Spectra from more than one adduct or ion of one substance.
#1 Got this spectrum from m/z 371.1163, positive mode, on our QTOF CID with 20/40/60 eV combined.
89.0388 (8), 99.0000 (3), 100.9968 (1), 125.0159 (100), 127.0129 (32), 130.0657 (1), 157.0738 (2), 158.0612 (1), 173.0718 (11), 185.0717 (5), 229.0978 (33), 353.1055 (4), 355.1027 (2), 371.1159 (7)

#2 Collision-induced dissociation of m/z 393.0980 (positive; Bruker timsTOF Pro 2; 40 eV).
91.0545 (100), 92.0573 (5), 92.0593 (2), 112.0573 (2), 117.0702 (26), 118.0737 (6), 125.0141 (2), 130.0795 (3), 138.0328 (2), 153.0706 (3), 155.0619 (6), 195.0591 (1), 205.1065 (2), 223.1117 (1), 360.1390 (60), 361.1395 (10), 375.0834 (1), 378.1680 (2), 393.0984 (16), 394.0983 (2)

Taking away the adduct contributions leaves 370.1090 from 371.1163 as [M+H]+; 370.1088 from 393.0980 as [M+Na]+.
Provide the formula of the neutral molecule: C20H19ClN2O3
Note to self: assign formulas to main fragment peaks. from the [M+H]+ precursor, 229.0978 C13H13N2O2+; 185.0717 C11H9N2O+; 173.0718 C10H9N2O+; 125.0159 C7H6Cl+; 89.0388 C7H5+
What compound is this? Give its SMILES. c1(-c2ccccc2)ccc(=O)n(CC(O)COCc2ccccc2Cl)n1
